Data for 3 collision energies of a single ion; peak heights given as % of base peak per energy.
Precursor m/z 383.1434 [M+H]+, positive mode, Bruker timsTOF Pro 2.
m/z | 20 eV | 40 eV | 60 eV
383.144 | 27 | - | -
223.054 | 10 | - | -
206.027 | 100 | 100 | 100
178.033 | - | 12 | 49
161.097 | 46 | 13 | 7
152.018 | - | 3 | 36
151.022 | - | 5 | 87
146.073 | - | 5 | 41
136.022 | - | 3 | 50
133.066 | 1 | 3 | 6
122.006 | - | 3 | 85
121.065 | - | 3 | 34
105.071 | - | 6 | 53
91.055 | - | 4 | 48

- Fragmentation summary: 206.027 C10H8NO2S+; 178.033 C9H8NOS+; 161.097 C11H13O+; 152.018 C7H6NOS+; 151.022 C8H7OS+; 146.073 C10H10O+; 136.022 C7H6NS+; 122.006 C6H4NS+
- MolecularFormula: C21H22N2O3S
- Report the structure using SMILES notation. COc1ccccc1C1(CNC(=O)c2ccc3c(c2)NC(=O)CCS3)CC1
